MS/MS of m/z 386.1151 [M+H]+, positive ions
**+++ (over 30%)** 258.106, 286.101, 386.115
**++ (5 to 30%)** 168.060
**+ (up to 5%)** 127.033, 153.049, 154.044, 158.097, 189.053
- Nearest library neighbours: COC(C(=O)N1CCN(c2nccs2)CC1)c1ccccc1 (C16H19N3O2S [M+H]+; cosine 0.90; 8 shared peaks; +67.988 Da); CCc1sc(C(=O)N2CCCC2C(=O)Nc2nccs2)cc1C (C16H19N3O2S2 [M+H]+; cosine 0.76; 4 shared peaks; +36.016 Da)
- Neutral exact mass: 385.1072
- Which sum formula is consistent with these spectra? C17H18F3N3O2S
- Number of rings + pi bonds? 9
- Propose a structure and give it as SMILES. O=C(C(OCC(F)(F)F)c1ccccc1)N1CCN(c2nccs2)CC1
- Identity: 2-phenyl-1-[4-(1,3-thiazol-2-yl)piperazin-1-yl]-2-(2,2,2-trifluoroethoxy)ethan-1-one
- Instrument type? Bruker timsTOF Pro 2
- Which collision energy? 20 eV
- CCS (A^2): 183.6
